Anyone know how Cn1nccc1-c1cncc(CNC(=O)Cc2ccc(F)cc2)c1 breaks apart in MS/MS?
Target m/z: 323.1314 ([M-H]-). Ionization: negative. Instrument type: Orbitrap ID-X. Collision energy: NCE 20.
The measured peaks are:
low (below 5%): [280.125]
mid (5-30%): [41.998 / 109.045]
high (above 30% of base peak): [185.082 / 213.077 / 323.130]
